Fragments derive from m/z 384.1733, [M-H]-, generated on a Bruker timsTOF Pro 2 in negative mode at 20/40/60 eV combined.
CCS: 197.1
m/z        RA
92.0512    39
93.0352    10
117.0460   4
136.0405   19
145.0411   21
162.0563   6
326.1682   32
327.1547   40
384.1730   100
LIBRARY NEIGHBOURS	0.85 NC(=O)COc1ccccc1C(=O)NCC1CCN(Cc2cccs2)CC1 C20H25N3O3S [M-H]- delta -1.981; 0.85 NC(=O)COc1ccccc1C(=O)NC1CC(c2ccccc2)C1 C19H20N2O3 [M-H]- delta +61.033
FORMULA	C21H24FN3O3
FRAGMENTS	327.1547 C19H20FN2O2-, 326.1682 C19H21FN3O-, 145.0411 C8H5N2O-
GROUPS	amide; tertiary amine; benzene ring; piperidine; aryl fluoride
SMILES	c1cc(CN2CCC(NC(=O)c3ccccc3OCC(N)=O)CC2)ccc1F
